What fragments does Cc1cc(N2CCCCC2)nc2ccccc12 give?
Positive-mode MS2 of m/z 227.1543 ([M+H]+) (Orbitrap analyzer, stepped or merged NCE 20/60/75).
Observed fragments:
Strong (30-100%) | 227.1547 [C15H19N2+]
Medium (5-30%) | 115.0544 / 142.0654 [C10H8N+] / 159.0920 [C10H11N2+] / 171.0921 [C11H11N2+] / 183.0922 [C12H11N2+] / 197.1078 [C13H13N2+] / 225.1394
Weak (0-5%) | 116.0497 / 140.0498 [C10H6N+] / 158.0842 [C10H10N2+] / 182.0844 [C12H10N2+]
